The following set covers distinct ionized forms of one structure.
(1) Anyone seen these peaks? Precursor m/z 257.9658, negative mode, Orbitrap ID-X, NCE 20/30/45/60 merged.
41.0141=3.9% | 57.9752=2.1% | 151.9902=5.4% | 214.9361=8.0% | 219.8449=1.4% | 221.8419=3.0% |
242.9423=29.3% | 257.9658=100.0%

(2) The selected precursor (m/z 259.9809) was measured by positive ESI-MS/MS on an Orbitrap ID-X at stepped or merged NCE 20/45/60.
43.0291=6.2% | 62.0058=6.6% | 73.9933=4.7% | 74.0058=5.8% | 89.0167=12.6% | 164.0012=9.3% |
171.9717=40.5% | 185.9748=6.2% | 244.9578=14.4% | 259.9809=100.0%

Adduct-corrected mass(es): 258.9731 from 257.9658 as [M-H]-, 258.9736 from 259.9809 as [M+H]+.
Q: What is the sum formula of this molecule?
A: C9H7Cl2N3S
Q: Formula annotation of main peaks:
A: from the [M+H]+ precursor, 244.9578 C8H5Cl2N3S+
Q: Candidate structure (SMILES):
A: CSc1n[nH]c(-c2ccc(Cl)cc2Cl)n1
